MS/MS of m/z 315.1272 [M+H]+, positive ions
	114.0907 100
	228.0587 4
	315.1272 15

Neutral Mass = 314.1201
Formula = C16H18N4OS
Fragments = 228.0587 C12H10N3S+, 114.0907 C6H12NO+
Smiles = c1ccc2c(c1)ccc1nnc(SCCN3CCOCC3)n12
Name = 2-(4-morpholinyl)ethyl [1,2,4]triazolo[4,3-a]quinolin-1-yl sulfide
Instrument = Orbitrap ID-X
Collision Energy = 20% (normalized)
